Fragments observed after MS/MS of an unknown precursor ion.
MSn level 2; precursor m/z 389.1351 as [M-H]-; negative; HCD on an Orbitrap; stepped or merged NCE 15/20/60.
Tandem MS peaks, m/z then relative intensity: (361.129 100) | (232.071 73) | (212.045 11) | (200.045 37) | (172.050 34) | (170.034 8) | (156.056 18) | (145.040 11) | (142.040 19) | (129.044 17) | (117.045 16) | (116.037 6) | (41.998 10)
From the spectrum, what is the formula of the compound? C20H18N6O3
Top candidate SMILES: COC(=O)C(Cc1c[nH]c2ccccc12)NC(=O)c1cccc(-n2cnnn2)c1
